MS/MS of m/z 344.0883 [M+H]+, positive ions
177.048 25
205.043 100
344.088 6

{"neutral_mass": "343.0813", "formula": "C17H17N3OS2", "groups": "amide; thioether; benzene ring; thiazole", "smiles": "c1ccc(NC(=O)CN(C)c2nc3ccccc3s2)c(SC)c1", "instrument": "Orbitrap ID-X", "collision_energy": "NCE 20"}
